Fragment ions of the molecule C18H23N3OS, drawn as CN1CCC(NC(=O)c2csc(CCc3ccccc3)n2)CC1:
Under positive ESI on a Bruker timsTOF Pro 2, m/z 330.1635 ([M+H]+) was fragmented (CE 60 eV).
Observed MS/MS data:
# +++, > 30 %
98.0970, 216.0486
# ++, 5–30 %
162.0383, 96.0811, 91.0551, 188.0535, 70.0654, 147.0268, 154.0662, 124.9933, 173.0293, 82.0653, 83.0733, 130.0659, 144.0806, 143.0739, 187.0451, 96.9975
# +, ≤ 5 %
116.0635, 148.0355
Ion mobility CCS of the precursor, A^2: 182.6
